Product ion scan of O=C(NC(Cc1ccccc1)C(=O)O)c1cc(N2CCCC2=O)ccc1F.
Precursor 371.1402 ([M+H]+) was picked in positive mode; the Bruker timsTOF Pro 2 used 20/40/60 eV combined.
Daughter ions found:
data <- data.frame(peak_mz = c(206.0618, 178.0671, 325.1353, 150.0358, 120.0818, 371.1406, 122.0412, 130.0662),
  intensity = c(1000, 223, 215, 123, 39, 32, 26, 25),
  label = c("C11H9FNO2+", "C10H9FNO+", "C19H18FN2O2+", "C8H5FNO+", NA, "C20H20FN2O4+", "C7H5FN+", NA))
CCS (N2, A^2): 184.5
